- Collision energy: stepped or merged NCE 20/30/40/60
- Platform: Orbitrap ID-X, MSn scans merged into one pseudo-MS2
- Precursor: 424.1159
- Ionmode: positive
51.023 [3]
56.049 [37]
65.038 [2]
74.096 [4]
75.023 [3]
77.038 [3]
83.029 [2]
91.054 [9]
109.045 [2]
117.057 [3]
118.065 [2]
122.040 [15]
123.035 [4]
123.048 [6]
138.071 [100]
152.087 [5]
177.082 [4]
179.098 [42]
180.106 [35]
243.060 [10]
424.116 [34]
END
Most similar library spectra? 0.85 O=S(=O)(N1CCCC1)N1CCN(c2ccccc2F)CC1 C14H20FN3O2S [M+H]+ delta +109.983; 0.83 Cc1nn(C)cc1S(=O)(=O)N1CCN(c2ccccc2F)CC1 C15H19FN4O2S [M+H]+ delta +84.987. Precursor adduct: [M+H]+. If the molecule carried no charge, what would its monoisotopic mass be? 423.1087. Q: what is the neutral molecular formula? C19H22FN3O3S2. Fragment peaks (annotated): 179.098 C10H12FN2+, 138.071 C8H9FN+, 56.049 C3H6N+. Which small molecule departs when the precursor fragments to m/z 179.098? C9H11NO3S2. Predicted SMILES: CC(=O)N1CCc2sc(S(=O)(=O)N3CCN(c4ccccc4F)CC3)cc2C1. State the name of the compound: 1-(2-{[4-(2-FLUOROPHENYL)PIPERAZIN-1-YL]SULFONYL}-4H,5H,6H,7H-THIENO[3,2-C]PYRIDIN-5-YL)ETHAN-1-ONE.
